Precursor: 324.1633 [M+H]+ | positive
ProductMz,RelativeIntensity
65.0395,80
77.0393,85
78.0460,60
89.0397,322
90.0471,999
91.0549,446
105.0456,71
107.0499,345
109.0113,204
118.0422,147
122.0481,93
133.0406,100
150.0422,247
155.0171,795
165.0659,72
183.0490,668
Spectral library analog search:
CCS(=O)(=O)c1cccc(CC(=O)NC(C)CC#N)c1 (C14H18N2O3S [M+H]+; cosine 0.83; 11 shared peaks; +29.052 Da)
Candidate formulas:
C17H23ClFN3 (-1.3 ppm), C17H25NO3S (+1.6 ppm), C12H20F3N5O2 (-2.7 ppm), C13H24F2N3O2P (-4.3 ppm); 28 CHNOPSFCl formulas within 10 ppm
Candidate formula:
C17H25NO3S
Key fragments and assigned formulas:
183.0490 C9H11O2S+, 155.0171 C7H7O2S+, 90.0471 C7H6+
Notable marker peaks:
91.0549 = benzyl/tropylium; 77.0393 = phenyl
Substructures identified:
amide, sulfone, benzene ring
SMILES:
CCS(=O)(=O)c1cccc(CC(=O)N2CC(C)(C)C2(C)C)c1
MS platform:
Bruker timsTOF Pro 2
Which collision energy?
60 eV
CCS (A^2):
181.2
